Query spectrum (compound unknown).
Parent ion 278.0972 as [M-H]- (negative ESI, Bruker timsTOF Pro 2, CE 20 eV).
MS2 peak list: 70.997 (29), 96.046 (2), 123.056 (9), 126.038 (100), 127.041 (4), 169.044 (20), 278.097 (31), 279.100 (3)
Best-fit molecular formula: C13H17N3O2S. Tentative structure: CCc1nc(C)c(C(=O)NCc2c(C)noc2C)s1.
